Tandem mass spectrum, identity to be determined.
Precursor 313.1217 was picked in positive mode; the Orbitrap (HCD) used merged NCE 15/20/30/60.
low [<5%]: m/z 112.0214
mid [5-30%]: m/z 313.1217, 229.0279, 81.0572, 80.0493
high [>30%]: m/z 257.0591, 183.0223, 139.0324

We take [M+H]+, so the intact neutral weighs 313.1217 - 1.0073 = 312.1144 Da.
Candidates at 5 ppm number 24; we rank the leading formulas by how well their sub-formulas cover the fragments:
C14H20N2O4S +0.1 ppm, 100%
C13H22ClFO5 +1.4 ppm, 87%
C12H14F2N6O2 -0.7 ppm, 84%
C12H22F2N2OS2 +0.8 ppm, 68%
Discriminating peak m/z 80.0493: C14H20N2O4S explains as C5H6N+; C13H22ClFO5 has no candidate.
best_formula=C14H20N2O4S ppm_error=+0.1 rdbe=6
Explained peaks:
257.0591 C10H13N2O4S+, loss of butene (C4H8)
229.0279 C8H9N2O4S+, loss of C6H12
183.0223 C7H7N2O2S+, loss of C7H14O2
139.0324 C6H7N2S+, loss of C8H14O4
81.0572 C5H7N+, loss of C9H14NO4S
80.0493 C5H6N+, loss of C9H15NO4S
Interpreted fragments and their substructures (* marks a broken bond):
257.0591 *OC(=O)N1CCc2nc(C(=O)OCC)sc2C1
229.0279 *OC(=O)c1nc2c(s1)CN(C(=O)O*)CC2
139.0324 *c1nc2c(s1)CN(*)CC2
The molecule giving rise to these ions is CCOC(=O)c1nc2c(s1)CN(C(=O)OC(C)(C)C)CC2 (C14H20N2O4S).
